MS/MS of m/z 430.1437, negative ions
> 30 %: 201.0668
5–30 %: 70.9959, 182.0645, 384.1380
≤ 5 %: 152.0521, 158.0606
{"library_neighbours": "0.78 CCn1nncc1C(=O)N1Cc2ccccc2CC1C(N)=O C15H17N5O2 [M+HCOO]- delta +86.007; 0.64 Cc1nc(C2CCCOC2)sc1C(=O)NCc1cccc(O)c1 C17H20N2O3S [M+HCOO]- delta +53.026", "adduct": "[M+HCOO]-", "neutral_mass": "385.1460", "candidate_formulas": "C15H30Cl2N3O2P (+0.6 ppm), C20H23N3O3S (-1.3 ppm), C10H18F3N9O4 (+5.5 ppm), C15H23N5O5S (+9.1 ppm); 104 CHNOPSFCl formulas within 10 ppm", "formula": "C20H23N3O3S", "precursor_ion": "C21H24N3O5S-", "fragments": "384.1380 C20H22N3O3S-, 201.0668 C11H9N2O2-, 182.0645 C9H12NOS-", "smiles": "Cc1nc(C2CCCOC2)sc1C(=O)N1Cc2ccccc2CC1C(N)=O", "instrument": "Bruker timsTOF Pro 2", "collision_energy": "stepped 20/40/60 eV", "ccs": "201.2"}
